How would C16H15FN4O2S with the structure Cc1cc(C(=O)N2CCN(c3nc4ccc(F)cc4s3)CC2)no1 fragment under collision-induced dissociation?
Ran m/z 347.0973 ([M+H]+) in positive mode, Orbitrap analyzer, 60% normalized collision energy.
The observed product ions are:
strong (>30%): 54.0335 [C3H4N+] 82.0283 [C4H4NO+]
medium (5-30%): 110.0232 [C5H4NO2+] 168.0276 169.0229 [C7H6FN2S+] 195.0387 [C9H8FN2S+]
weak (<5%): 154.0117 [C7H5FNS+] 221.0545 [C11H10FN2S+]
